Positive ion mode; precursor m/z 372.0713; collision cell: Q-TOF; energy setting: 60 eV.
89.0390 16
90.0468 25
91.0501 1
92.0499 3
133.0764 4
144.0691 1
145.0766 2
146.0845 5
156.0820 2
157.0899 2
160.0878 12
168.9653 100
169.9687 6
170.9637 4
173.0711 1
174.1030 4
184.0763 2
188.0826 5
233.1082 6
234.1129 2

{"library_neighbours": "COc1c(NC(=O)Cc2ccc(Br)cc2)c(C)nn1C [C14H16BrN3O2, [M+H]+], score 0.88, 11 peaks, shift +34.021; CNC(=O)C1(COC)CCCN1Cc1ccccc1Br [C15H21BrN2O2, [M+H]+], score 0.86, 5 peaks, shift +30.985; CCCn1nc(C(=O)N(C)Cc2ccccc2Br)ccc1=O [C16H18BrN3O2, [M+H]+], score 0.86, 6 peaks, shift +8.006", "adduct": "[M+H]+", "formula": "C18H18BrN3O", "precursor_ion": "C18H19BrN3O+", "fragments": "168.9653 C7H6Br+; 90.0468 C7H6+; 89.0390 C7H5+", "smiles": "Cc1ccc2nc(CN(C)Cc3ccc(Br)cc3)cc(=O)n2c1", "name": "2-({[(4-bromophenyl)methyl](methyl)amino}methyl)-7-methyl-4H-pyrido[1,2-a]pyrimidin-4-one"}
